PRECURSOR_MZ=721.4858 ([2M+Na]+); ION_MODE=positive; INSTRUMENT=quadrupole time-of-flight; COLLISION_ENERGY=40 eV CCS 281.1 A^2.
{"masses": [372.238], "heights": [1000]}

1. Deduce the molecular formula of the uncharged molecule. C18H31N5O2
2. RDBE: 6
3. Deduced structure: CCc1noc(CN(C)C(=O)NC2CCN(CC3CCCC3)CC2)n1
